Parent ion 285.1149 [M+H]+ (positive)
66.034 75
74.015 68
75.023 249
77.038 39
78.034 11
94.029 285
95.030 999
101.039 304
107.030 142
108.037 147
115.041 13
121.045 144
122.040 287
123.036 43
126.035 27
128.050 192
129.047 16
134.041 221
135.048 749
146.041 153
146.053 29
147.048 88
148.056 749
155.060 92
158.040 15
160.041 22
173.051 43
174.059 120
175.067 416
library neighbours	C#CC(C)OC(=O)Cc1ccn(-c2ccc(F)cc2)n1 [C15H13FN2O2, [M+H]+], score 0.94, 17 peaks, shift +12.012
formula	C15H13FN4O
smiles	O=C(NCc1ccn(-c2ccc(F)cc2)n1)c1ccc[nH]1
instrument	Bruker timsTOF Pro 2
collision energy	60 eV
ccs	164.9
